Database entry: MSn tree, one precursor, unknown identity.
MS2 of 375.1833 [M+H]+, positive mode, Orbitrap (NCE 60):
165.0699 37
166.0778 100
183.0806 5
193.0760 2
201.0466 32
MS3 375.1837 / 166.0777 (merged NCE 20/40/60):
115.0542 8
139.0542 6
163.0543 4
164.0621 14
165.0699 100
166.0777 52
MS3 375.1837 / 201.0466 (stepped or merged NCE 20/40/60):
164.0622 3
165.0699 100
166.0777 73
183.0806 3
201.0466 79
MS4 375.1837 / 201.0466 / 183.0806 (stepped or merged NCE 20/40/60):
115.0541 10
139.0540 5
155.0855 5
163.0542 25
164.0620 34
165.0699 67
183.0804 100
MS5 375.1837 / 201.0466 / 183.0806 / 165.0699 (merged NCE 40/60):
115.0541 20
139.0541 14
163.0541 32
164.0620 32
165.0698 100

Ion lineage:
C21H28ClN2O2+, minus C8H18ClN2O2 gives C13H10+
C21H28ClN2O2+, minus C8H18N2O2 gives C13H10Cl+
Question: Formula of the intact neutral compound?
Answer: C21H27ClN2O2
Question: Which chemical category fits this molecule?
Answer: Diphenylmethanes
Question: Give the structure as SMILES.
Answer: c1ccccc1C(c1ccc(Cl)cc1)N1CCN(CCOCCO)CC1
Question: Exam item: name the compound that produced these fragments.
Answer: hydroxyzine
